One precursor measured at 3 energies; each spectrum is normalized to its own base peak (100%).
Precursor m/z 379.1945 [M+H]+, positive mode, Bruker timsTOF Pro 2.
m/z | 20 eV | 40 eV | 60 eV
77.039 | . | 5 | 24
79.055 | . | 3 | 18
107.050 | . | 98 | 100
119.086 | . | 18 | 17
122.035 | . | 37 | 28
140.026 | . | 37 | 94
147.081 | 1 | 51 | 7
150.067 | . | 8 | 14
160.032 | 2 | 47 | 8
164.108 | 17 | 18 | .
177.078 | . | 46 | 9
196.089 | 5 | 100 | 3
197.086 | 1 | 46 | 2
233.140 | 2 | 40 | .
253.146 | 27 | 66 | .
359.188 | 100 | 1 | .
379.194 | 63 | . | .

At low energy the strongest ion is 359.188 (C19H24FN4O2+), but at high energy 107.050 (C7H7O+) outgrows it.
1. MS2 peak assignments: 359.188 C19H24FN4O2+; 253.146 C12H18FN4O+; 233.140 C12H17N4O+; 160.032 C5H4F2N3O+; 107.050 C7H7O+; 79.055 C6H7+; 77.039 C6H5+
2. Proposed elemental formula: C19H24F2N4O2
3. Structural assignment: CC(C)Cn1ncc(NC(=O)N2Cc3ccccc3OC(C)C2)c1C(F)F
